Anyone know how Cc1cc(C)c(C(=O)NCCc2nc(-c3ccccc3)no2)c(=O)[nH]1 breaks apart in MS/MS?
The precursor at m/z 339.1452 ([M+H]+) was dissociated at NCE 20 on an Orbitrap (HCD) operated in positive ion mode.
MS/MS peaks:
strong (>30%): 150.0549 [C8H8NO2+] 168.0656
medium (5-30%): 167.0816 [C8H11N2O2+] 173.0710 [C10H9N2O+]
weak (<5%): 55.0179 [C3H3O+] 221.0929
